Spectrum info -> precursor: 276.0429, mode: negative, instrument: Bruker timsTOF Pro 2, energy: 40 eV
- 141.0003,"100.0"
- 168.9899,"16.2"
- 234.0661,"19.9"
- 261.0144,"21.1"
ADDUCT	[M-H]-
FORMULA	C14H12ClNO3
PRECURSOR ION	C14H11ClNO3-
SMILES	COc1ccccc1C(=O)Nc1ccc(O)c(Cl)c1
NAME	N-(3-chloro-4-hydroxyphenyl)-2-methoxybenzamide
